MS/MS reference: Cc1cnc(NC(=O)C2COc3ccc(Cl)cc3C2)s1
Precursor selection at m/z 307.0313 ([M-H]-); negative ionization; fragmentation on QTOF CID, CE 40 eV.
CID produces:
- > 30 %: 181.006; 153.011
- 5–30 %: 167.027; 145.029; 113.018
Ion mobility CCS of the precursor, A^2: 171.8
